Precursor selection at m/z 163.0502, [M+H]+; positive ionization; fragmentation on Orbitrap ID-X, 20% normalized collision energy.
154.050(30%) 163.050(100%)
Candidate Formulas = C8H6N2O2 (0.0 ppm)
Formula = C8H6N2O2
Rdbe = 7
